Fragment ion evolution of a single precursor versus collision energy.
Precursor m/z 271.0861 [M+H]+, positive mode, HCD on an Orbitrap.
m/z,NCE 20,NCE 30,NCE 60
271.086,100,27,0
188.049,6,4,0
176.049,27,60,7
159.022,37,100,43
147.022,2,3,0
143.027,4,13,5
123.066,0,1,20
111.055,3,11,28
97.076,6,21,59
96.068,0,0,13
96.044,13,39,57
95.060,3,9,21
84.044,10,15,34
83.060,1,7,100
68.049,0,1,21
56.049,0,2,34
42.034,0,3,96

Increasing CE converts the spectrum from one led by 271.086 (C10H15N4O3S+) to one led by 83.060 (C4H7N2+).
{"fragments": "176.049 C5H10N3O2S+; 159.022 C5H7N2O2S+; 143.027 C5H7N2OS+; 111.055 C5H7N2O+; 97.076 C5H9N2+; 96.068 C5H8N2+; 96.044 C5H6NO+; 95.060 C5H7N2+", "formula": "C10H14N4O3S", "smiles": "Cc1nn(C)cc1S(=O)(=O)NCc1ocnc1C", "name": "1,3-dimethyl-N-[(4-methyl-1,3-oxazol-5-yl)methyl]-1H-pyrazole-4-sulfonamide"}
